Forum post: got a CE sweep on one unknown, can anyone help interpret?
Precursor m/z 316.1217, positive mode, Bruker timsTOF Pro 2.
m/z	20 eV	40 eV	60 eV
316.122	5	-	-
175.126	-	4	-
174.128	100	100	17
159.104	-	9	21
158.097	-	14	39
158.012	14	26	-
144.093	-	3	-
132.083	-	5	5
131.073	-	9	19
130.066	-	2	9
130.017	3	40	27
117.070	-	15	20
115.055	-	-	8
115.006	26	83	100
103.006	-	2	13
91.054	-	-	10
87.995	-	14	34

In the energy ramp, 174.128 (C12H16N+) starts as the base peak and 115.006 (C4H4ClN2+) ends as it.
- Which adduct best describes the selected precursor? [M+H]+
- Which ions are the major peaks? 174.128 C12H16N+, 159.104 C11H13N+, 158.097 C11H12N+, 158.012 C5H5ClN3O+, 131.073 C9H9N+, 130.017 C4H5ClN3+, 117.070 C9H9+, 115.006 C4H4ClN2+
- Determine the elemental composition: C17H18ClN3O
- Compound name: 5-chloro-N-[6-(propan-2-yl)-2,3-dihydro-1H-inden-1-yl]pyrimidine-4-carboxamide
- Identify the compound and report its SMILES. CC(C)c1ccc2c(c1)C(NC(=O)c1ncncc1Cl)CC2
